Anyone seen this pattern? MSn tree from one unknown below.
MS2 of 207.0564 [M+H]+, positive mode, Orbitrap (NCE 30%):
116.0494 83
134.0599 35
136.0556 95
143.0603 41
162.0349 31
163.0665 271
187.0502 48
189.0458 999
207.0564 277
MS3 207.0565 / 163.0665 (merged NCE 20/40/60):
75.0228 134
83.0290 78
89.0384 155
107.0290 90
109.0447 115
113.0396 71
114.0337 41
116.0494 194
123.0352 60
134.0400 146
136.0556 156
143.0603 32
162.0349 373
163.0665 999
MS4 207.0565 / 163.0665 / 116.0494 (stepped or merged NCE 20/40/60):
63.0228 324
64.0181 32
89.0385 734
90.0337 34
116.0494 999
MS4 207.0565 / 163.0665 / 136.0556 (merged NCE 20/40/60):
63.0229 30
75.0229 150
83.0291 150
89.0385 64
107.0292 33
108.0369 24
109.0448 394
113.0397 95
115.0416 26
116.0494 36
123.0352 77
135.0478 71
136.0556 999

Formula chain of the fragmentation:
C10H8FN2O2+, minus CO2 gives C9H8FN2+, minus CH2FN gives C8H6N+
C10H8FN2O2+, minus CO2 gives C9H8FN2+, minus CHN gives C8H7FN+
1. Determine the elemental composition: C10H7FN2O2
2. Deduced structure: O=C(O)c1cn[nH]c1-c1ccccc1F
3. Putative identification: 3-(2-FLUOROPHENYL)-1H-PYRAZOLE-4-CARBOXYLIC ACID
